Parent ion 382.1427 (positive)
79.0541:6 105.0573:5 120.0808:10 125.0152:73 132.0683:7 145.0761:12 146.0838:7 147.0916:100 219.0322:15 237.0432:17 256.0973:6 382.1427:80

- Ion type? [M+H]+
- Possible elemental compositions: C20H20ClN5O (-0.6 ppm), C11H24N7O4PS (+1.6 ppm), C10H17F6N7O2 (+1.7 ppm), C11H26Cl2FN5O4 (+2.2 ppm), C12H23F4N3O4S (+2.3 ppm); 56 CHNOPSFCl formulas within 5 ppm
- Identify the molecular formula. C20H20ClN5O
- Composition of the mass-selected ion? C20H21ClN5O+
- Interpreted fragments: 219.0322 C11H8ClN2O+, 147.0916 C9H11N2+, 145.0761 C9H9N2+, 125.0152 C7H6Cl+, 120.0808 C8H10N+
- Peaks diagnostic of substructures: 125.0152 = chlorobenzyl
- 2D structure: CN(C)c1ccc(C=NNC(=O)c2ccn(Cc3ccc(Cl)cc3)n2)cc1
- Instrument: Orbitrap ID-X
- CE: stepped or merged NCE 20/30/60
